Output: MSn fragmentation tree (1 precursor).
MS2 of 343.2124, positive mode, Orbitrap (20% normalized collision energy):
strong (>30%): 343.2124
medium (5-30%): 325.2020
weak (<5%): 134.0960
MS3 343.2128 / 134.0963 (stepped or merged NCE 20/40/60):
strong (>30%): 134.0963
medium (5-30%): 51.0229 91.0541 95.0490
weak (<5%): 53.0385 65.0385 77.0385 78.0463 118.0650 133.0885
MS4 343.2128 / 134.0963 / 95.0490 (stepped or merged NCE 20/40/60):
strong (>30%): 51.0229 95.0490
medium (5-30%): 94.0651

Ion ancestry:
C19H27N4O2+, minus C10H15N3O2 gives C9H12N+
adduct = [M+H]+
formula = C19H26N4O2
smiles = Cc1cc(CCC(=O)NC2CC(Cn3cccn3)CC2O)cc(C)n1
